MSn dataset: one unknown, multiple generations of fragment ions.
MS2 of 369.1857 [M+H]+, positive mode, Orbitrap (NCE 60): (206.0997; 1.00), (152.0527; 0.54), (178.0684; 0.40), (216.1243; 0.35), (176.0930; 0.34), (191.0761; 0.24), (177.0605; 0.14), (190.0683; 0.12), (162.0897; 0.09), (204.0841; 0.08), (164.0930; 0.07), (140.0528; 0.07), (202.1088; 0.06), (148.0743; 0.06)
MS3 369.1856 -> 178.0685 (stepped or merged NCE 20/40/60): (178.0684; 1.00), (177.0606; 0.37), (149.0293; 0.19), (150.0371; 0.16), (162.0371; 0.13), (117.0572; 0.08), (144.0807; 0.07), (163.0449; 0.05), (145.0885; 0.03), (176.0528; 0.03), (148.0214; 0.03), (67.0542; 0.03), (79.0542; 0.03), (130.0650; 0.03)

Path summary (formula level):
C19H25N6S+ -(C9H13N5)-> C10H12NS+
FORMULA	C19H24N6S
SMILES	CCc1cc(N2CCCC(c3nc4c(s3)CCCC4)C2)n2ncnc2n1
